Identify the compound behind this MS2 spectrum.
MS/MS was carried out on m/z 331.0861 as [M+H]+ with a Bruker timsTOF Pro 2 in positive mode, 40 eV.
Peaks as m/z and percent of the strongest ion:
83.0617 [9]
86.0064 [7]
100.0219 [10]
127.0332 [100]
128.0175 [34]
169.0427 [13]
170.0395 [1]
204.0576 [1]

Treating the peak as [M+H]+ leaves a neutral of 331.0861 - 1.0073 = 330.0788 Da.
Taking C15H14N4O3S from the 82 candidates at 10 ppm (+0.5 ppm error, RDBE 11).
Main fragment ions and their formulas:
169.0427 C7H9N2OS+, loss of C8H6N2O2
127.0332 C5H7N2S+, loss of C10H8N2O3
100.0219 C4H6NS+, loss of C11H9N3O3
86.0064 C3H4NS+, loss of C12H11N3O3
Which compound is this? N-methyl-N-{4-[(5-oxo-3-phenyl-4,5-dihydro-1,2,4-oxadiazol-4-yl)methyl]-1,3-thiazol-2-yl}acetamide, C15H14N4O3S, SMILES CC(=O)N(C)c1nc(Cn2c(-c3ccccc3)noc2=O)cs1.
